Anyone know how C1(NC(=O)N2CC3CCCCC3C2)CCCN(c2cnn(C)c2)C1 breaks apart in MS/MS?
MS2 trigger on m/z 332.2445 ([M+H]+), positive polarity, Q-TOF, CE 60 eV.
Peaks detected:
ABUNDANT (> 30 %):
108.056, 136.087, 164.119
LESS ABUNDANT (5–30 %):
67.054, 81.070, 95.060, 95.085, 109.101, 110.071, 122.071, 123.078, 126.128
Collision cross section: 187.1
